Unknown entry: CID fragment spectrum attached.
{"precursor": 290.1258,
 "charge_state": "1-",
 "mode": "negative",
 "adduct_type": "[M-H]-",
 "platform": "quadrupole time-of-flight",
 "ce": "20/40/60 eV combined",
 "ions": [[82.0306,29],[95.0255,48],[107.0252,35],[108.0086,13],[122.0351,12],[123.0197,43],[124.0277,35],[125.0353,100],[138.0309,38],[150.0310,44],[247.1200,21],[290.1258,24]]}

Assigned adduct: [M-H]-. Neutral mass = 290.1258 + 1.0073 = 291.1331 Da.
Candidate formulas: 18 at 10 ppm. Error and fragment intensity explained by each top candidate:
C13H17N5O3 -0.2 ppm, 100%
C8H18ClN9O +2.7 ppm, 100%
C10H18FN5O4 -4.1 ppm, 89%
C11H22N3O4P -5.9 ppm, 89%
C11H16F3N5O +8.2 ppm, 100%
Rather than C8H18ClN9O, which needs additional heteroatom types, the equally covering C13H17N5O3 is selected (-0.2 ppm, RDBE 8).
Consistent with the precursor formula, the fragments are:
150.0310 C6H4N3O2-, loss of C7H12N2O
138.0309 C5H4N3O2-, loss of C8H12N2O
125.0353 C5H5N2O2-, loss of C8H11N3O
123.0197 C5H3N2O2-, loss of C8H13N3O
107.0252 C5H3N2O-, loss of C8H13N3O2
95.0255 C4H3N2O-, loss of C9H13N3O2
82.0306 C4H4NO-, loss of C9H12N4O2
Likely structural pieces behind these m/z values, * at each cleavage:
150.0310 *Cn1nc(C(N)=O)ccc1=O
138.0309 *n1nc(C(N)=O)ccc1=O
125.0353 *C(=O)c1ccc(=O)n(*)n1
123.0197 *C(=O)c1ccc(=O)n(*)n1
The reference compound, CC(C)CCc1noc(Cn2nc(C(N)=O)ccc2=O)n1, has the formula C13H17N5O3.
